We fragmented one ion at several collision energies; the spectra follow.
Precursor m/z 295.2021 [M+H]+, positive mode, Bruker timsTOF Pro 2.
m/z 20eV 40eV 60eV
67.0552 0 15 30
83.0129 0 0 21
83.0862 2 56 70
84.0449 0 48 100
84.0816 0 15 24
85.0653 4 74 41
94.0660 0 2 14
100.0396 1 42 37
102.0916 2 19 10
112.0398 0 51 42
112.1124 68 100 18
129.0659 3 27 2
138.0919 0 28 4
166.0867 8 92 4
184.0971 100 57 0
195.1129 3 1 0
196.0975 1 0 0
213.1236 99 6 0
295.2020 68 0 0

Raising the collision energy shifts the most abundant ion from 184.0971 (C9H14NO3+) to 84.0449 (C4H6NO+).
Can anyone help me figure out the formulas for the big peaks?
213.1236 C10H17N2O3+, 184.0971 C9H14NO3+, 166.0867 C9H12NO2+, 138.0919 C8H12NO+, 129.0659 C5H9N2O2+, 112.1124 C7H14N+, 112.0398 C5H6NO2+, 102.0916 C5H12NO+
Q: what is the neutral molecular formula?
C16H26N2O3
Write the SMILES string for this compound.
O=C(NCC1CCCO1)C1CC(=O)N(C2CCCCC2)C1
Assigned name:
1-cyclohexyl-5-oxo-N-[(oxolan-2-yl)methyl]pyrrolidine-3-carboxamide
